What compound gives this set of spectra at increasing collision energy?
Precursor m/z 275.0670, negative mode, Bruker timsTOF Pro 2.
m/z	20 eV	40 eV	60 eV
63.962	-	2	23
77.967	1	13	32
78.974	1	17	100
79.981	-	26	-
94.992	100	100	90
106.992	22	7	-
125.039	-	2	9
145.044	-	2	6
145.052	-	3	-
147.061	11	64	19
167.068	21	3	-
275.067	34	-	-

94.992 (H3N2O2S-) is most intense at low collision energy but is overtaken by 78.974 (HNO2S-) at high collision energy.
1. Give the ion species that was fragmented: [M-H]-
2. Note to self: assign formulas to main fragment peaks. 167.068 C10H9F2-; 147.061 C10H8F-; 106.992 CH3N2O2S-; 94.992 H3N2O2S-; 79.981 H2NO2S-; 78.974 HNO2S-; 77.967 NO2S-; 63.962 O2S-
3. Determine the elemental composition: C11H14F2N2O2S
4. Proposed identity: 3-(2,5-difluorophenyl)piperidine-1-sulfonamide
5. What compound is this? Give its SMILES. c1(F)ccc(F)c(C2CCCN(S(N)(=O)=O)C2)c1
